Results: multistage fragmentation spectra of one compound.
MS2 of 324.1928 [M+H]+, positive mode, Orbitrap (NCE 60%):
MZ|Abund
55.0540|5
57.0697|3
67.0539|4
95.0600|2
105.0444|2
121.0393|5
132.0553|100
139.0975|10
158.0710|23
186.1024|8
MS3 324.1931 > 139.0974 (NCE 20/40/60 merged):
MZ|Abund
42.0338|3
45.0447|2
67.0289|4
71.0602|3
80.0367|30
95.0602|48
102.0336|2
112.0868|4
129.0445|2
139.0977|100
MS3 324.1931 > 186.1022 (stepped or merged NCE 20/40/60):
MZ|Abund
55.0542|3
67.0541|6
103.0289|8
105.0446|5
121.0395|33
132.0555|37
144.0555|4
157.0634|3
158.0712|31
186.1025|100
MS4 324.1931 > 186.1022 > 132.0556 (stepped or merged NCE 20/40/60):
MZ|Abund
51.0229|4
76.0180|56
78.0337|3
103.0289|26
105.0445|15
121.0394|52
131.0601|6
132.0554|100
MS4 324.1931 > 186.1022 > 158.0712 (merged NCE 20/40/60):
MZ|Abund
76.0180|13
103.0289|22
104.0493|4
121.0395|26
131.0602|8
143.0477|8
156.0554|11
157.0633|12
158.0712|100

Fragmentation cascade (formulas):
C17H22N7+ -(C11H11N3)-> C6H11N4+
C17H22N7+ -(C6H10N4)-> C11H12N3+ -(C4H6)-> C7H6N3+
C17H22N7+ -(C6H10N4)-> C11H12N3+ -(C2H4)-> C9H8N3+
1. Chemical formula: C17H21N7
2. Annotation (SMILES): C1(Nc2cc(N(C)C)ncn2)CCN(c2cc(C#N)ccn2)CC1
